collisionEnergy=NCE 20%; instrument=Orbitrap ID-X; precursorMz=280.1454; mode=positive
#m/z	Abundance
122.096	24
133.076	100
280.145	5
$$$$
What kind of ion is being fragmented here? [M+H]+
Exact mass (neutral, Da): 279.1372
Formula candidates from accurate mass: C16H22ClNO (-3.1 ppm), C17H17N3O (+3.4 ppm), C11H19F2N3O3 (-4.7 ppm); 9 CHNOPSFCl formulas within 5 ppm
What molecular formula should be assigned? C17H17N3O
Q: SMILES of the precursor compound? CCc1ccc(NC(=O)Nc2c[nH]c3ccccc23)cc1
